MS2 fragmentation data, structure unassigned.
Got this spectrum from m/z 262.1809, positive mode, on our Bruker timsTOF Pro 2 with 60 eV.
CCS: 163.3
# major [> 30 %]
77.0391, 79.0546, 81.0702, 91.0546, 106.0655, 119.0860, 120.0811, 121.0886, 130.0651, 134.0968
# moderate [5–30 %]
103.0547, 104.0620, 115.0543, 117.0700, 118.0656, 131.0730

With [M+H]+ as the ion type, we get M = 262.1809 - 1.0073 = 261.1736.
How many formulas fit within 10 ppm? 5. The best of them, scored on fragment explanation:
C9H23N7S +0.2 ppm, 30%
C16H23NO2 +2.9 ppm, 100%
C9H20FN7O +8.8 ppm, 36%
Result: C16H23NO2 explains the most MS/MS signal at +2.9 ppm, RDBE 6.
Explaining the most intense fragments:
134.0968 C9H12N+, loss of C7H12O2
121.0886 C8H11N+, loss of C8H13O2
120.0811 C8H10N+, loss of C8H14O2
119.0860 C9H11+, loss of C7H13NO2
106.0655 C7H8N+, loss of C9H16O2
91.0546 C7H7+, loss of C9H17NO2
81.0702 C6H9+, loss of C10H15NO2
79.0546 C6H7+, loss of C10H17NO2
77.0391 C6H5+, loss of C10H19NO2; phenyl
Structural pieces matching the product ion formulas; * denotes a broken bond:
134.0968 *Nc1c(C)cc(C)cc1C
119.0860 *c1c(C)cc(C)cc1C
Confirmed: CC1CCOC(C(=O)Nc2c(C)cc(C)cc2C)C1 (C16H23NO2).
A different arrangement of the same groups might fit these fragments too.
